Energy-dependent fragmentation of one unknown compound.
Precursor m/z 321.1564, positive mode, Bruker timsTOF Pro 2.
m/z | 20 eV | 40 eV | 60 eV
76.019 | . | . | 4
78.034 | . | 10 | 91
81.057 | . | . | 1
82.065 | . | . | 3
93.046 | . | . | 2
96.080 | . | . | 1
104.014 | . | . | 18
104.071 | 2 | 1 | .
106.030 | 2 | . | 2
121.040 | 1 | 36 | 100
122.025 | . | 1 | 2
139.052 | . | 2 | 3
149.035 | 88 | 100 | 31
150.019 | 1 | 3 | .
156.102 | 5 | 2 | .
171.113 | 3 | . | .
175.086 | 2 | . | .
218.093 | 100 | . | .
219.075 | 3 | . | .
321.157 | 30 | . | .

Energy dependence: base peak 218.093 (C11H12N3O2+) at low CE -> 121.040 (C6H5N2O+) at high CE.
{"adduct": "[M+H]+", "fragments": "218.093 C11H12N3O2+; 149.035 C7H5N2O2+; 121.040 C6H5N2O+; 104.014 C6H2NO+; 78.034 C5H4N+", "formula": "C15H20N4O4", "smiles": "CCN(CC(=O)O)C1CC(NC(=O)c2ccc(C(N)=O)nc2)C1"}
